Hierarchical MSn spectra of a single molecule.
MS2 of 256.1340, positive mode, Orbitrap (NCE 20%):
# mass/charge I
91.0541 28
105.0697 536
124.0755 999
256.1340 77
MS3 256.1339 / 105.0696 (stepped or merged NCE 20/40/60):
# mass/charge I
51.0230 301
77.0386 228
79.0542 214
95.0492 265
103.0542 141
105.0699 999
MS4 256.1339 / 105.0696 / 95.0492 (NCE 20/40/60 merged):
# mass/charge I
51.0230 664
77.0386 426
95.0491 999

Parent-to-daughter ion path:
C16H18NO2+, minus C8H9NO2 gives C8H9+
What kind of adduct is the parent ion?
[M+H]+
What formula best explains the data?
C16H17NO2
Write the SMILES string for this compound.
Cc1ccc(O)c(NC(=O)CCc2ccccc2)c1
